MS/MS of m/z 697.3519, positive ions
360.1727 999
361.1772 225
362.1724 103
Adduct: [2M+Na]+
Neutral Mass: 337.1824
Formula: C17H27N3O2S
Precursor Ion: C34H54N6NaO4S2+
Instrument: Bruker timsTOF Pro 2
Collision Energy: 20/40/60 eV combined
Ccs: 265.8
